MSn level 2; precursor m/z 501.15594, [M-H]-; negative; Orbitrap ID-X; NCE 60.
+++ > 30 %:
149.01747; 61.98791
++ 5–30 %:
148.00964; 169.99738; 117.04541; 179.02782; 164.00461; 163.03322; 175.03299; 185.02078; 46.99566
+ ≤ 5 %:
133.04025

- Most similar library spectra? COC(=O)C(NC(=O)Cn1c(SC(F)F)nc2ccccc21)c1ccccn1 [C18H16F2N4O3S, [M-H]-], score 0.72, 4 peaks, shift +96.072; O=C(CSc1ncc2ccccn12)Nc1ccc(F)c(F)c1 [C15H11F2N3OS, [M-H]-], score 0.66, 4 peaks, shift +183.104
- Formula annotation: C23H30N6OS3
- Which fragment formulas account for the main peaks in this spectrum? 179.02782 C8H7N2OS-, 163.03322 C8H7N2S-, 149.01747 C7H5N2S-, 148.00964 C7H4N2S-, 117.04541 C7H5N2-
- Molecule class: Carboxylic acids and derivatives / Amino acids, peptides, and analogues
- Translate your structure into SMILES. CSc1cc(C)nc(SC)c1NC(=O)CN1CCN(CCSc2nc3ccccc3[nH]2)CC1
